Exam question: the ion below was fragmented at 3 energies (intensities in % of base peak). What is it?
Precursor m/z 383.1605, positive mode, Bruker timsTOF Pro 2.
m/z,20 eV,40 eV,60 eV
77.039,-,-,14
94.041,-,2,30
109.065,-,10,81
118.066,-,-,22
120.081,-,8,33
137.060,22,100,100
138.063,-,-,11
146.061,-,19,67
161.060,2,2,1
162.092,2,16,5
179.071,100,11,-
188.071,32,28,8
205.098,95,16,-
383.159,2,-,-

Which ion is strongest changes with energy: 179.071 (C10H11O3+) at the low end, 137.060 (C8H9O2+) at the high end.
adduct	[M+H]+
formula	C21H22N2O5
smiles	COc1ccc(C(CC(=O)O)NC(=O)c2ccc3c(c2)CCN3C(C)=O)cc1
